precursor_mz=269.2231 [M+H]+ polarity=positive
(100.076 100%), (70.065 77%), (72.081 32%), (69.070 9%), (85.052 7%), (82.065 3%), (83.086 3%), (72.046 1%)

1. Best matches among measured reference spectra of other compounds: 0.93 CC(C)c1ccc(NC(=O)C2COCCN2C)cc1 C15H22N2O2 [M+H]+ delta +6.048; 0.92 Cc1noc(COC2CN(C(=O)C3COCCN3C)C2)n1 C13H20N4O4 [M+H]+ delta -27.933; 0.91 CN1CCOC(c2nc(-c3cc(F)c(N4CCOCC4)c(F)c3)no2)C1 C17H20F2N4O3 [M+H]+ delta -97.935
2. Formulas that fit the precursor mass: C15H28N2O2 (+2.8 ppm), C8H25FN8O (+8.5 ppm)
3. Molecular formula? C15H28N2O2
4. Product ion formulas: 100.076 C5H10NO+; 85.052 C4H7NO+; 83.086 C6H11+; 82.065 C5H8N+; 72.081 C4H10N+; 70.065 C4H8N+; 69.070 C5H9+
5. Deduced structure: CCCCC(NC(=O)C1CN(C)CCO1)C1CCC1
6. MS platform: Bruker timsTOF Pro 2
7. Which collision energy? 60 eV
8. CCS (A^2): 178.5
